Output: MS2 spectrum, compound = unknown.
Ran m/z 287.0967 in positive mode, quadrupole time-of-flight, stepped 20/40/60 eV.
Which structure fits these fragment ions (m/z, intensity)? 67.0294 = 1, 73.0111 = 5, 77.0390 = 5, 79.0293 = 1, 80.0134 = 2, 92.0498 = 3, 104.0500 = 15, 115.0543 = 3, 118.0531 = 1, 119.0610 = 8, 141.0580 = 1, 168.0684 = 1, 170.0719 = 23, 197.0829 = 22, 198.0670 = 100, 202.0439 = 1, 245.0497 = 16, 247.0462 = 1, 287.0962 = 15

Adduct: [M+H]+
Neutral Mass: 286.0888
Precursor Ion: C14H15N4OS+
Fragments: 197.0829 C11H9N4+, 77.0390 C6H5+, 73.0111 C3H5S+
Diagnostic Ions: 77.0390 = phenyl
Formula: C14H14N4OS
Rdbe: 10
Groups: alcohol, thioether, benzene ring
Smiles: CC(CO)Sc1ccc2nnc(-c3ccccc3)n2n1
Name: 2-({3-phenyl-[1,2,4]triazolo[4,3-b]pyridazin-6-yl}sulfanyl)propan-1-ol
